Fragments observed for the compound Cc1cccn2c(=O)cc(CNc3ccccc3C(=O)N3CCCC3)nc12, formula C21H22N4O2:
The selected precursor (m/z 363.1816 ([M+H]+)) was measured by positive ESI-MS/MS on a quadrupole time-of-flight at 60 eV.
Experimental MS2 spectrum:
* 92.0502/43.9 = C6H6N+
* 119.0614/24.8 = C7H7N2+
* 120.0452/11.5 = C7H6NO+
* 132.0454/9.9 = C8H6NO+
* 145.0773/100.0 = C9H9N2+
* 173.0719/83.5 = C10H9N2O+
* 236.1191/11.3 = C15H14N3+
* 246.1032/20.7 = C16H12N3+
CCS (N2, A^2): 183.1
